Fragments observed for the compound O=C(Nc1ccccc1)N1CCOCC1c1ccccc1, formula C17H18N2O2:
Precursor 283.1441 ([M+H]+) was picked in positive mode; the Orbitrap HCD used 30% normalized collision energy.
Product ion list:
44.049 38
70.028 3
72.044 3
86.060 12
105.069 3
163.086 100
164.107 17
190.086 8
283.144 2
